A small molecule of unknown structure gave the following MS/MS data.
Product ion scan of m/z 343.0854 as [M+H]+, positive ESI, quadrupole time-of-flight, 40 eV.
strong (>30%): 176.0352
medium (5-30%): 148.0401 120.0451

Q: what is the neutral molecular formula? C18H15ClN2O3
Structure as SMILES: Cn1c(=O)oc2c(C(=O)N3CCc4c(Cl)cccc4C3)cccc21
Compound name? 7-(5-chloro-1,2,3,4-tetrahydroisoquinoline-2-carbonyl)-3-methyl-2,3-dihydro-1,3-benzoxazol-2-one
